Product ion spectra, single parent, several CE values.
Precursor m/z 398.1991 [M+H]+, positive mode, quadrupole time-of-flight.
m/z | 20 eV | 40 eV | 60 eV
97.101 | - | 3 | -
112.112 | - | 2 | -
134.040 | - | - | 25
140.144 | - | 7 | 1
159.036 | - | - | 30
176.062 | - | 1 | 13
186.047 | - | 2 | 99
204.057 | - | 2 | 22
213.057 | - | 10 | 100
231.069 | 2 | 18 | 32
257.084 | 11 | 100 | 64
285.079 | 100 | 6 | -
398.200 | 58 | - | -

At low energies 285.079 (C14H10FN4O2+) dominates the spectrum; 213.057 (C11H6FN4+) does so at high energies.
Major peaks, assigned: 285.079 C14H10FN4O2+; 257.084 C13H10FN4O+; 231.069 C11H8FN4O+; 213.057 C11H6FN4+
Composition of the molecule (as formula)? C21H24FN5O2
Which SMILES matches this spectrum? CC(C(=O)NC1CCCCCC1)n1cnc2c(cnn2-c2ccc(F)cc2)c1=O
Proposed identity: N-cycloheptyl-2-[1-(4-fluorophenyl)-4-oxo-1H,4H,5H-pyrazolo[3,4-d]pyrimidin-5-yl]propanamide
